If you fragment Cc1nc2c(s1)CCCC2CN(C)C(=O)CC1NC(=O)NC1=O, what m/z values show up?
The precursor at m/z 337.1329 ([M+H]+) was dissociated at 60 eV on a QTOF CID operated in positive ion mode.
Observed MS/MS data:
Mass  rel. int.
79.0545  13
81.0704  22
91.0550  100
96.0811  8
97.0114  58
99.0194  8
108.0815  10
125.0428  66
126.0397  23
132.0816  8
150.0380  16
151.0445  9
152.0519  7
154.0693  36
164.0534  12
166.0692  81
